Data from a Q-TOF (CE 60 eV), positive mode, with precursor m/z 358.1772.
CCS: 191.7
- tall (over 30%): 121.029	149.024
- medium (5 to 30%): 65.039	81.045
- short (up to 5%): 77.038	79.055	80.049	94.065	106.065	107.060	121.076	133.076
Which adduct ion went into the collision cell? [M+H]+
Chemical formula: C19H23N3O4
Tentative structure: CC(C)n1cc(C2CN(C(=O)c3ccc4c(c3)OCO4)CC2CO)cn1
